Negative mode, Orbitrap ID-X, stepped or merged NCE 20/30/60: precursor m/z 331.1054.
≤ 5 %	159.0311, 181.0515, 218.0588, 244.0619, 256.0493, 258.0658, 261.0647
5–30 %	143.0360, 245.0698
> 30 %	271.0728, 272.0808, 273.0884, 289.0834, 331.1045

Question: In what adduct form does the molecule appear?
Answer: [M-H]-
Question: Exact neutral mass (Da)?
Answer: 332.1134
Question: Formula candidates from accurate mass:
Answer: C17H26Cl2S (-1.7 ppm), C16H12N8O (-2.2 ppm), C13H21FN4OS2 (-4.2 ppm); 33 CHNOPSFCl formulas within 5 ppm
Question: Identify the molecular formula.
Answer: C16H12N8O
Question: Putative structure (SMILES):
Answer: c1nccc2c1nc(-c1nonc1N)n2-c1ccc2nc(C)[nH]c2c1
